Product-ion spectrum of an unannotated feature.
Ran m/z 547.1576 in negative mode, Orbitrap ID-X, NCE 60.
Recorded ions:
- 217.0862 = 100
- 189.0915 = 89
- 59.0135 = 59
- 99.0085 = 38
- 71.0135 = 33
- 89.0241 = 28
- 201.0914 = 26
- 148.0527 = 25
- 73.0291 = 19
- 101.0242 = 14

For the [M+Cl]- case the neutral comes to 547.1576 - 34.9694 = 512.1882 Da.
Even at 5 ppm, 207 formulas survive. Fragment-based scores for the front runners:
C29H28N4O3S 0.0 ppm, 100%
C23H27F3N4O6 -0.1 ppm, 100%
C21H24N10O6 +0.3 ppm, 100%
C30H34Cl2O3 -0.6 ppm, 100%
C24H32O12 -2.3 ppm, 100%
Rather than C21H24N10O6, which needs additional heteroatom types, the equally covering C24H32O12 is selected (-2.3 ppm, RDBE 9).
Reading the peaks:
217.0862 C13H13O3-, loss of C11H19ClO9
201.0914 C13H13O2-, loss of C11H19ClO10
189.0915 C12H13O2-, loss of C12H19ClO10
148.0527 C9H8O2-, loss of C15H24ClO10
99.0085 C4H3O3-, loss of C20H29ClO9
89.0241 C3H5O3-, loss of C21H27ClO9
73.0291 C3H5O2-, loss of C21H27ClO10
71.0135 C3H3O2-, loss of C21H29ClO10
59.0135 C2H3O2-, loss of C22H29ClO10; acetate or sugar cross-ring ion
The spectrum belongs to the C24H32O12 compound OCC1(O)COC(OCC2OC(OCC(=C)C3Cc4cc(C(C)=O)ccc4O3)C(O)C(O)C2O)C1O.
Based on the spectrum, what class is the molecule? Carbohydrates and carbohydrate conjugates
